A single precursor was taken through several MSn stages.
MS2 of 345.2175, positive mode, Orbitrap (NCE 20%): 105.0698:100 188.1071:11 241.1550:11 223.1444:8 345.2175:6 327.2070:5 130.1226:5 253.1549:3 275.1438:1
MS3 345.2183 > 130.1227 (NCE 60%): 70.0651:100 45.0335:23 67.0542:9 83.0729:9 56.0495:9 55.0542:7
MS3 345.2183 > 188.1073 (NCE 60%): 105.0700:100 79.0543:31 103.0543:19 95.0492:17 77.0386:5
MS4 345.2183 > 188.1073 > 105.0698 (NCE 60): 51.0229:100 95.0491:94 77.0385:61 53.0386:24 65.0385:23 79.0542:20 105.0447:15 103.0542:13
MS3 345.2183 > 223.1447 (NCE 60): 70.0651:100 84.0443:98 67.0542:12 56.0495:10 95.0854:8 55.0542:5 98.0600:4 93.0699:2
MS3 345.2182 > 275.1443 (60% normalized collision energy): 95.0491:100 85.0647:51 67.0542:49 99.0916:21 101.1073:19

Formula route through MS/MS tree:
C20H29N2O3+ -(C13H13NO2)-> C7H16NO+
C20H29N2O3+ -(C8H15NO2)-> C12H14NO+ -(C4H5NO)-> C8H9+
C20H29N2O3+ -(C8H10O)-> C12H19N2O2+
ADDUCT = [M+H]+
FORMULA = C20H28N2O3
SMILES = Cc1ccc(CN2C(=O)CCC2C(=O)N2CCCC2CC(C)O)cc1
